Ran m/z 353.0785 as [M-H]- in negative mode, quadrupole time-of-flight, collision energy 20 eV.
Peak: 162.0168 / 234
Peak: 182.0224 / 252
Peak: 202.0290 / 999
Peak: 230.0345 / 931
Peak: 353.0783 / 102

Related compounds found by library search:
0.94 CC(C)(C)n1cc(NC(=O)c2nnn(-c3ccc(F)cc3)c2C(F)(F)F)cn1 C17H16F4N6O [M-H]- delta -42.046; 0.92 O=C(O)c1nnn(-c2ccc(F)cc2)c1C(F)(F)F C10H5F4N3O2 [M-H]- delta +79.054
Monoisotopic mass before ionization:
354.0852
Which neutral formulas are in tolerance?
C14H10F4N6O (+1.6 ppm), C17H23O2PS2 (-5.5 ppm), C9H16F5N4O3P (-6.3 ppm), C12H20Cl2F4N2O (-8.8 ppm), C23H14O4 (-9.7 ppm); 127 CHNOPSFCl formulas within 10 ppm
Identify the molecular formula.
C14H10F4N6O
Interpreted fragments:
230.0345 C9H4F4N3-
Ring/double-bond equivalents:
11
Canonical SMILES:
Cn1cc(NC(=O)c2nnn(-c3ccc(F)cc3)c2C(F)(F)F)cn1
